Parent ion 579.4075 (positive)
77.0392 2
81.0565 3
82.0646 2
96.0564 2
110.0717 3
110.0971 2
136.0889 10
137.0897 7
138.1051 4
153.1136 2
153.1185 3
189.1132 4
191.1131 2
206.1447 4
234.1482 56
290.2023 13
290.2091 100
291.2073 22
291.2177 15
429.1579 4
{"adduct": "[2M+H]+", "neutral_mass": "289.2015", "formula": "C14H23N7", "fragments": "290.2091 C14H24N7+; 234.1482 C10H16N7+; 138.1051 C7H12N3+; 136.0889 C7H10N3+; 110.0717 C5H8N3+", "smiles": "Cc1nc2n(n1)CC(NCc1cn(C(C)(C)C)nn1)CC2", "name": "N-[(1-tert-butyl-1H-1,2,3-triazol-4-yl)methyl]-2-methyl-5H,6H,7H,8H-[1,2,4]triazolo[1,5-a]pyridin-6-amine", "instrument": "Bruker timsTOF Pro 2", "collision_energy": "20/40/60 eV combined"}
